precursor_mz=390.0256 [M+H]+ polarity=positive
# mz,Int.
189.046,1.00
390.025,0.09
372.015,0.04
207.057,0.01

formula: C17H13BrFN3O2
neutral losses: H2O (water) to 372.015
smiles: COc1ccc(Br)cc1NC(=O)c1ccn(-c2ccc(F)cc2)n1
instrument: Bruker timsTOF Pro 2
collision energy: 20 eV
ccs: 183.7
